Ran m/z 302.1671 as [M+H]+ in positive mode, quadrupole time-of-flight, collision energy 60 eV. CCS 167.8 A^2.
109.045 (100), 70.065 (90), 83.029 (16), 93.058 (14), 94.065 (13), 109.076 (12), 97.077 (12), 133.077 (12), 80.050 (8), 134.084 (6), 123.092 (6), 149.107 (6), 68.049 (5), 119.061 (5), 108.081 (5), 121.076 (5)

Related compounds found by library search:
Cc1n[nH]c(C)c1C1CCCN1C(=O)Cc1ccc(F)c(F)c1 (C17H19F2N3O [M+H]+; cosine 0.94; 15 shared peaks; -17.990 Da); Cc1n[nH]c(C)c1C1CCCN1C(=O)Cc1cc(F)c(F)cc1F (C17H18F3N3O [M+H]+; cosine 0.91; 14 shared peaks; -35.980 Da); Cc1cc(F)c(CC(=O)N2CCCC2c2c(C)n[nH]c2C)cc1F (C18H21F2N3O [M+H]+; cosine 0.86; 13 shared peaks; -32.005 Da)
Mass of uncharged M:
301.1590
Which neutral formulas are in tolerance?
C19H24ClN (+0.3 ppm), C17H20FN3O (+2.6 ppm), C9H24FN5O3S (+4.8 ppm), C12H20F5N3 (+6.9 ppm), C13H26ClF2NO2 (-7.3 ppm); 20 CHNOPSFCl formulas within 10 ppm
Write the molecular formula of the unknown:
C17H20FN3O
SMILES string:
Cc1n[nH]c(C)c1C1CCCN1C(=O)Cc1cccc(F)c1
